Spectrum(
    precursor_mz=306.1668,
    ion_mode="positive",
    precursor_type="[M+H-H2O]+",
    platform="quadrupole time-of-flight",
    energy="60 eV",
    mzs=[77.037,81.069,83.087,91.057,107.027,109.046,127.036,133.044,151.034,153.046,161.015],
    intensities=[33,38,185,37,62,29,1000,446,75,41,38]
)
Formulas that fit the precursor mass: C11H23F2N7S (-0.9 ppm), C18H23F2NO2 (+1.2 ppm), C11H20F3N7O (+6.0 ppm); 26 CHNOPSFCl formulas within 10 ppm. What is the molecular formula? C18H23F2NO2. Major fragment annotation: 151.034 C9H5F2+, 133.044 C9H6F+, 127.036 C7H5F2+, 107.027 C7H4F+, 83.087 C6H11+, 81.069 C6H9+. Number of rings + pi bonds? 7. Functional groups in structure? amide, alcohol, benzene ring, aryl fluoride. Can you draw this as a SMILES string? O=C(NCC1(CO)CCCCC1)C1CC1c1c(F)cccc1F.
